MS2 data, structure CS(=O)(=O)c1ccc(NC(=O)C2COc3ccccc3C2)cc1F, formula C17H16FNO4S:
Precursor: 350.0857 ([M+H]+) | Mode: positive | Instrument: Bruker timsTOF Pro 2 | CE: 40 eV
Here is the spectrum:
```
77.0389 : 6 C6H5+
79.0544 : 9 C6H7+
91.0547 : 3 C7H7+
103.0542 : 7 C8H7+
105.0701 : 100 C8H9+
107.0493 : 8 C7H7O+
111.0479 : 9
115.0545 : 3 C9H7+
126.0353 : 6
133.0650 : 92 C9H9O+
161.0587 : 2 C10H9O2+
190.0328 : 2 C7H9FNO2S+
202.0340 : 5 C8H9FNO2S+
216.0130 : 4 C8H7FNO3S+
```
CCS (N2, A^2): 185.0
